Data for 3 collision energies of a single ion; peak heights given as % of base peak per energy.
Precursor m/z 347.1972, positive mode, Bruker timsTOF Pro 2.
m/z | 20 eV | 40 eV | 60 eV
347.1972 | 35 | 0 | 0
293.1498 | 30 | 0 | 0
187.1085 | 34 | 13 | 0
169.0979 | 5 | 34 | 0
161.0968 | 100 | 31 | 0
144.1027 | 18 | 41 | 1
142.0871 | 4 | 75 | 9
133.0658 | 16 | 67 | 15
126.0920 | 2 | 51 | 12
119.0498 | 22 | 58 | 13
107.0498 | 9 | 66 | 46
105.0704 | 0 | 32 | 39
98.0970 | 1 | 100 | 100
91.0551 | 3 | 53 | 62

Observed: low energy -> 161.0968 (C11H13O+) base peak; high energy -> 98.0970 (C6H12N+) base peak.
adduct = [M+H]+
fragments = 293.1498 C15H21N2O4+; 187.1085 C8H15N2O3+; 169.0979 C8H13N2O2+; 161.0968 C11H13O+; 144.1027 C7H14NO2+; 142.0871 C7H12NO2+; 133.0658 C9H9O+; 126.0920 C7H12NO+
formula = C19H26N2O4
smiles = CC1CC(C(=O)O)CN(C(=O)NCc2ccccc2OCC2CC2)C1
